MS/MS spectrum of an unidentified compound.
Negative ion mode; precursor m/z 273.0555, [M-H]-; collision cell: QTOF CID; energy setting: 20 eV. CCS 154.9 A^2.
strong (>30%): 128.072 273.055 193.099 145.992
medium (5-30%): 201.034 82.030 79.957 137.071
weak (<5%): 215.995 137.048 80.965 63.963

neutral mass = 274.0623
precursor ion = C10H13N2O5S-
fragments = 201.034 C7H9N2O3S-, 145.992 C4H4NO3S-, 128.072 C6H10NO2-, 82.030 C4H4NO-, 79.957 O3S-
formula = C10H14N2O5S
rdbe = 5
groups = carboxylic acid; sulfonamide
smiles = CC(C(=O)O)N(C1CC1)S(=O)(=O)Cc1ccon1
